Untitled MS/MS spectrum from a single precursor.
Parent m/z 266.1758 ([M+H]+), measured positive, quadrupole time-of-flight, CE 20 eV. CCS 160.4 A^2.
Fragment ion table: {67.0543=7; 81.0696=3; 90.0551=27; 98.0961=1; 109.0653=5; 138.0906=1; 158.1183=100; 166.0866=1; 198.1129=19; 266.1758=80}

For [M+H]+ the neutral molecule weighs 266.1758 - 1.0073 = 265.1685.
Entry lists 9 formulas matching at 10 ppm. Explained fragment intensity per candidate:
C15H23NO3 +2.8 ppm, 99%
C9H24N5O2P +6.6 ppm, 96%
C8H20FN7O2 +8.6 ppm, 97%
Since C15H23NO3 explains more fragment intensity than any rival, it was chosen (+2.8 ppm, RDBE 5).
Interpretation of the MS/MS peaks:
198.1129 C10H16NO3+, loss of C5H8
158.1183 C8H16NO2+, loss of C7H8O
109.0653 C7H9O+, loss of C8H15NO2
90.0551 C3H8NO2+, loss of C12H16O
67.0543 C5H7+, loss of C10H17NO3
It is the C15H23NO3 compound drawn as COC(=O)CN(C(=O)CC1C=CCC1)C1CCCC1.
